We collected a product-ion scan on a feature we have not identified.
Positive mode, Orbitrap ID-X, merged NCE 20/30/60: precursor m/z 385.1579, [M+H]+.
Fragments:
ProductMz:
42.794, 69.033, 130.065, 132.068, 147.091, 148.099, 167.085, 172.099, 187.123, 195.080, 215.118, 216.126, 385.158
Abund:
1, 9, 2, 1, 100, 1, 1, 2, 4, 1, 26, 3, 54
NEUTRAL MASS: 384.1508
FORMULA: C21H24N2O3S
RDBE: 11
SMILES: Cc1ccc(S(=O)(=O)Nc2ccc3c(c2)CCCN3C(=O)C2CC2)cc1C
